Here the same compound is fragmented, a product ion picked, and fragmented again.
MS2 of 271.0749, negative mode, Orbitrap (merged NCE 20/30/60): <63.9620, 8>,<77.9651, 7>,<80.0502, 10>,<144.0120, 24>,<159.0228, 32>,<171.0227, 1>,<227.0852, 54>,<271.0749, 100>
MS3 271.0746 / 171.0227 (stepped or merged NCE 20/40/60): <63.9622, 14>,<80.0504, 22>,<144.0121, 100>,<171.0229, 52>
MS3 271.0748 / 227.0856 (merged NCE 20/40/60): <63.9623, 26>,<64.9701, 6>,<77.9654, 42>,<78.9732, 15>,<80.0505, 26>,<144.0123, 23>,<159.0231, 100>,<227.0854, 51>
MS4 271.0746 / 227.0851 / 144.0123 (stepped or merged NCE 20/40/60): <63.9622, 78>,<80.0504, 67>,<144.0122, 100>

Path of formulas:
C11H15N2O4S-, minus C5H8O2 gives C6H7N2O2S-
C11H15N2O4S-, minus CO2 gives C10H15N2O2S-, minus C5H9N gives C5H6NO2S-
1. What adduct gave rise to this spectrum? [M-H]-
2. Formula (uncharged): C11H16N2O4S
3. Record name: 1-[(1-methyl-1H-pyrrol-3-yl)sulfonyl]piperidine-4-carboxylic acid
4. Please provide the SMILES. Cn1ccc(S(=O)(=O)N2CCC(C(=O)O)CC2)c1
